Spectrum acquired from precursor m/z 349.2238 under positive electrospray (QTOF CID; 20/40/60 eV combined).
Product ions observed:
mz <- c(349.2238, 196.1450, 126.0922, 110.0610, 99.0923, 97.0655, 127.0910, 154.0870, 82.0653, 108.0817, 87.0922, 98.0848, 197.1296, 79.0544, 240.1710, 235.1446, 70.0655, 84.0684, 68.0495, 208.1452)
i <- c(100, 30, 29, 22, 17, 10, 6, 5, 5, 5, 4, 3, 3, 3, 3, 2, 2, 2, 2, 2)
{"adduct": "[M+H]+", "neutral_mass": "348.2161", "formula": "C18H28N4O3", "name": "1-[(3aS,7aS)-octahydropyrano[3,4-c]pyrrole-7a-carbonyl]-4-[(4,5-dimethyl-1,3-oxazol-2-yl)methyl]piperazine", "smiles": "N1CC2COCCC2(C(=O)N2CCN(Cc3nc(C)c(C)o3)CC2)C1"}
